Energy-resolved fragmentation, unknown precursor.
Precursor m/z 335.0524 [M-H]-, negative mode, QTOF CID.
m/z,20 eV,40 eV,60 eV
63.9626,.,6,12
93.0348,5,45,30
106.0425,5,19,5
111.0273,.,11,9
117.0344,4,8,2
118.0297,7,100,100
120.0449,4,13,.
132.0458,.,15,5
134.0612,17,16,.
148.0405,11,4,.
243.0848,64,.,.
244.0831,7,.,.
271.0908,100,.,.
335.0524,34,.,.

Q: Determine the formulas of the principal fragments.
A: 134.0612 C8H8NO-; 132.0458 C8H6NO-; 120.0449 C7H6NO-; 118.0297 C7H4NO-; 111.0273 C6H7S-; 63.9626 O2S-
Q: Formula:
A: C15H16N2O3S2
Q: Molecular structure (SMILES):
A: CCc1ccsc1CNS(=O)(=O)Cc1noc2ccccc12
